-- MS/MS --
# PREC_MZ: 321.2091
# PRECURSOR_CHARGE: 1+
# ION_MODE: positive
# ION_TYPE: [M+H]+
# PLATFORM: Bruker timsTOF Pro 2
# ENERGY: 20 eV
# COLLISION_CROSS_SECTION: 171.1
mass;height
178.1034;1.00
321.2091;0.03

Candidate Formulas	C19H29ClN2 (-0.3 ppm), C17H25FN4O (+1.8 ppm), C15H30FN2O2P (-3.3 ppm), C18H34Cl2 (-6.0 ppm), C19H28O4 (+9.6 ppm); 16 CHNOPSFCl formulas within 10 ppm
Formula	C17H25FN4O
Precursor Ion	C17H26FN4O+
Smiles	NC(=O)NC1CCN(Cc2c(F)cccc2N2CCCC2)CC1
